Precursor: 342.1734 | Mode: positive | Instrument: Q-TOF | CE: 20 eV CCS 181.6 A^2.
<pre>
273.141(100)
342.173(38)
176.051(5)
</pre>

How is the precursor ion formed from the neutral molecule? [M+H]+. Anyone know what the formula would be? C18H20FN5O. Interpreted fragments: 273.141 C16H18FN2O+; 176.051 C10H7FNO+. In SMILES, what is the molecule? Fc1cccc(-c2nc(CN3CCCCC3Cn3cncn3)co2)c1. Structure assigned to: 1-{[2-(3-fluorophenyl)-1,3-oxazol-4-yl]methyl}-2-[(1H-1,2,4-triazol-1-yl)methyl]piperidine.
